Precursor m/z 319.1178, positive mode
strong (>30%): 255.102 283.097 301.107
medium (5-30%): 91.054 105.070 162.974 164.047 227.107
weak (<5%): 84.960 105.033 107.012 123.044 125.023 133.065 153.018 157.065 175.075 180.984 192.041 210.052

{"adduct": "[M+H]+", "neutral_mass": "318.1103", "candidate_formulas": "C9H20ClFN4O5 (-0.3 ppm), C17H18O6 (+0.6 ppm), C18H22OS2 (-2.1 ppm), C9H16FN8O2P (-4.0 ppm); 33 CHNOPSFCl formulas within 5 ppm", "formula": "C17H18O6", "precursor_ion": "C17H19O6+", "fragments": "301.107 C17H17O5+; 283.097 C17H15O4+; 255.102 C16H15O3+", "diagnostic_ions": "91.054 = benzyl/tropylium", "groups": "alcohol; benzene ring", "smiles": "OC1c2oc(CCc3ccccc3)cc(=O)c2C(O)C(O)C1O", "name": "Agarotetrol", "instrument": "Orbitrap ID-X", "collision_energy": "30% (normalized)"}
